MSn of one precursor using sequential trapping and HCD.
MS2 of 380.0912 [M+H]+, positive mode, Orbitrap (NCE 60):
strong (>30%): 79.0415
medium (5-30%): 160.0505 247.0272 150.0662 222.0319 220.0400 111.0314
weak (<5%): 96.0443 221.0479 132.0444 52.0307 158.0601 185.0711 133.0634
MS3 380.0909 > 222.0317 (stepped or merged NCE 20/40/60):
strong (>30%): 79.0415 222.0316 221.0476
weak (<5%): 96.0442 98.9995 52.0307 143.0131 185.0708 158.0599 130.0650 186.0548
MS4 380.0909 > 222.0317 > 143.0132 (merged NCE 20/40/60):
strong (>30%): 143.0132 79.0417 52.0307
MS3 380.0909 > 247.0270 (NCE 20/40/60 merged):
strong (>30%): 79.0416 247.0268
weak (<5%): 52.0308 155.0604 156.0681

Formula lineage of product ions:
C19H15ClN5O2+ -(C7H7N3)-> C12H8ClN2O2+
1. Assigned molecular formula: C19H14ClN5O2
2. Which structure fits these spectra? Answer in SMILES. Cc1[nH]nc2ncc(C(=O)Nc3ccc(Oc4ccncc4)c(Cl)c3)cc12
3. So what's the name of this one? N-[3-chloro-4-(pyridin-4-yloxy)phenyl]-3-methyl-2H-pyrazolo[3,4-b]pyridine-5-carboxamide
